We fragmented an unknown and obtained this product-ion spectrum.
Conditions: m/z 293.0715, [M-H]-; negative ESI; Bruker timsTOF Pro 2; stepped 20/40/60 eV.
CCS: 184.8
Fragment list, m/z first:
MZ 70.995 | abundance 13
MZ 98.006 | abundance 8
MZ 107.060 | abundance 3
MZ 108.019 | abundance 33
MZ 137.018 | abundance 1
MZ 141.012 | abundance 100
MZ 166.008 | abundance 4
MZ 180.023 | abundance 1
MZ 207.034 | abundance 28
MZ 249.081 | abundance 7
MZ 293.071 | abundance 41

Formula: C12H14N4O3S
Smiles: Cc1ncsc1C(=O)Nc1ccn(C(C)(C)C(=O)O)n1
Name: 2-methyl-2-[3-(4-methyl-1,3-thiazole-5-amido)-1H-pyrazol-1-yl]propanoic acid
